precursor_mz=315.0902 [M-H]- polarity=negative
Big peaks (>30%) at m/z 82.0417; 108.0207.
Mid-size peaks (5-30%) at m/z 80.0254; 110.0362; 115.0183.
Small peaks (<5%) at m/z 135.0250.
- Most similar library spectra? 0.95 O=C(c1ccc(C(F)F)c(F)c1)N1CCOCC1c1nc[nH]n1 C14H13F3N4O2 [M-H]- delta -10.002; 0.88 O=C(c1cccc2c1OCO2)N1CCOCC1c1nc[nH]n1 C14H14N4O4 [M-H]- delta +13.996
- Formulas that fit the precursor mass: C9H21ClN4O4S (+0.9 ppm), C15H13FN4O3 (+1.0 ppm), C14H17FO7 (+5.2 ppm), C11H22Cl2N2O4 (+5.7 ppm), C10H19F2N2O5P (-7.9 ppm); 59 CHNOPSFCl formulas within 10 ppm
- Candidate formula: C15H13FN4O3
- Proposed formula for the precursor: C15H12FN4O3-
- Detected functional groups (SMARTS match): amide; benzene ring; morpholine; furan; aryl fluoride
- Inferred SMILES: O=C(c1ccc(F)c2occc12)N1CCOCC1c1nc[nH]n1
- MS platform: Bruker timsTOF Pro 2
- CE: 60 eV
- CCS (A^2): 168.4
